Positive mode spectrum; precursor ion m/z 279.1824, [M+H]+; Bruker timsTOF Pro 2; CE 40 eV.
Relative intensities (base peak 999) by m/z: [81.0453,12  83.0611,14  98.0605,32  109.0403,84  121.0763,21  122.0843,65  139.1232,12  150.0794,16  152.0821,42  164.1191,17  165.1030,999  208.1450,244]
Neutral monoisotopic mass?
278.1743
Composition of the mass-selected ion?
C14H23N4O2+
For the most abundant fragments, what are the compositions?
208.1450 C11H18N3O+, 165.1030 C9H13N2O+, 152.0821 C7H10N3O+, 122.0843 C7H10N2+, 109.0403 C5H5N2O+
Looking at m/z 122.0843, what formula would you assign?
C7H10N2+
How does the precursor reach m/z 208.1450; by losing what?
C3H5NO
Empirical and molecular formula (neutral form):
C14H22N4O2
Double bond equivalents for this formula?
6
Which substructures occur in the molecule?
amide; lactam; pyrazole
Identify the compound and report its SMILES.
CN1CCC(NC(=O)c2cc(C(C)(C)C)nn2C)C1=O
Compound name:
3-tert-butyl-1-methyl-N-(1-methyl-2-oxopyrrolidin-3-yl)-1H-pyrazole-5-carboxamide
